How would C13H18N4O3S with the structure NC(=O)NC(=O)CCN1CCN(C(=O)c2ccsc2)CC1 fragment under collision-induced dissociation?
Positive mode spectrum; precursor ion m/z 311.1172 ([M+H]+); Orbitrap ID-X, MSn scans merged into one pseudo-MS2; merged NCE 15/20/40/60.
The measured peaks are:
-----
82.995   0.07 (C4H3S+)
110.990   1.00 (C5H3OS+)
154.032   0.05 (C7H8NOS+)
209.074   0.35 (C10H13N2OS+)
294.091   0.60 (C13H16N3O3S+)
-----
